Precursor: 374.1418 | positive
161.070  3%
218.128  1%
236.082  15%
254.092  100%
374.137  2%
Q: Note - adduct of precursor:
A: [M+H]+
Q: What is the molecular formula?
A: C21H16FN5O
Q: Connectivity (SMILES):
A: Cc1cc(-c2ccccc2)nc2c(C(=O)NN=Cc3cccc(F)c3)cnn12
Q: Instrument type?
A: Orbitrap ID-X
Q: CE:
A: NCE 20%
